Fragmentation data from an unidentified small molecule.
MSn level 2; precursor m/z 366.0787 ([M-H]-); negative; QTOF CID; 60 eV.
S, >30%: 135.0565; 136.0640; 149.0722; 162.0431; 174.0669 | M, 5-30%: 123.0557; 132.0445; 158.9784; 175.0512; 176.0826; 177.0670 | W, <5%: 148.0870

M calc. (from [M-H]-): 366.0787 + 1.0073 = 367.0860 Da
The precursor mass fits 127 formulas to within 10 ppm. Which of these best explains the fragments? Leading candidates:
C10H19Cl2N9S -0.4 ppm, 100%
C17H19Cl2N3O2 +1.5 ppm, 100%
C10H12F3N7O5 +2.1 ppm, 100%
Product-ion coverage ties C17H19Cl2N3O2 with C10H19Cl2N9S; formula assigned as C17H19Cl2N3O2 (+1.5 ppm, RDBE 9).
Explained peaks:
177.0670 C9H9N2O2-, loss of C8H9Cl2N
176.0826 C9H10N3O-, loss of C8H8Cl2O
175.0512 C9H7N2O2-, loss of C8H11Cl2N
174.0669 C9H8N3O-, loss of C8H10Cl2O
158.9784 C7H5Cl2-, loss of C10H13N3O2
149.0722 C8H9N2O-, loss of C9H9Cl2NO
135.0565 C7H7N2O-, loss of C10H11Cl2NO
132.0445 C8H6NO-, loss of C9H12Cl2N2O
123.0557 C6H7N2O-, loss of C11H11Cl2NO
Observed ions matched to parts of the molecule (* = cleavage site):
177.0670 *C(=O)CCc1c(C)nc(C)[nH]c1=O
158.9784 *Cc1ccc(Cl)cc1Cl
149.0722 *CCc1c(C)nc(C)[nH]c1=O
135.0565 *Cc1c(C)nc(C)[nH]c1=O
Identification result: N-[2-(2,4-dichlorophenyl)ethyl]-3-(2,4-dimethyl-6-oxo-1,6-dihydropyrimidin-5-yl)propanamide (C17H19Cl2N3O2) with SMILES Cc1nc(C)c(CCC(=O)NCCc2ccc(Cl)cc2Cl)c(=O)[nH]1.
